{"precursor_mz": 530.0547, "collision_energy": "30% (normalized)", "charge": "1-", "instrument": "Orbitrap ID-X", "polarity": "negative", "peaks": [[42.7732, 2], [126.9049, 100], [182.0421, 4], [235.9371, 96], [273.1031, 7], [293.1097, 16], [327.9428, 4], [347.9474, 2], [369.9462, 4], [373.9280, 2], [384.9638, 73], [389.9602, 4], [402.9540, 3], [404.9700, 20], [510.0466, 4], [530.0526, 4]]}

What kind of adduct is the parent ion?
[M-H]-
Neutral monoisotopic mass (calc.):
531.0631
Q: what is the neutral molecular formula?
C21H21F3IN3O2
Which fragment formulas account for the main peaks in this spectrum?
510.0466 C21H19F2IN3O2-, 327.9428 C12H5F2IN-, 235.9371 C6H4FIN-, 126.9049 I-
What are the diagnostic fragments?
126.9049 = iodide
Class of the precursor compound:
Benzene and substituted derivatives / Benzoic acids and derivatives
Which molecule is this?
Cobimetinib
SMILES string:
O=C(c1ccc(F)c(F)c1Nc1ccc(I)cc1F)N1CC(O)(C2CCCCN2)C1
